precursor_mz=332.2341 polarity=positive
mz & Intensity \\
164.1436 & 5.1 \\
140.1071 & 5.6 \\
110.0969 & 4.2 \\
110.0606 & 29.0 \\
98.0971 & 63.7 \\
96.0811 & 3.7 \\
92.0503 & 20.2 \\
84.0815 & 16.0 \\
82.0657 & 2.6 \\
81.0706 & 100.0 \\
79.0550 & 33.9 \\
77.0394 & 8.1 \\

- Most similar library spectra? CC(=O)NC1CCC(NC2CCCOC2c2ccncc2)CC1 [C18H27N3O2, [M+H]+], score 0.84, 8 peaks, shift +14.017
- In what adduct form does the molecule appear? [M+H]+
- What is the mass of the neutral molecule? 331.2260
- Determine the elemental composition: C19H29N3O2
- IHD? 7
- What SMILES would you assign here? CC(=O)NC1CCC(N2CCC(Oc3cccc(C)n3)CC2)CC1
- Instrument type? Bruker timsTOF Pro 2
- Energy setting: 60 eV
- CCS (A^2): 186.1
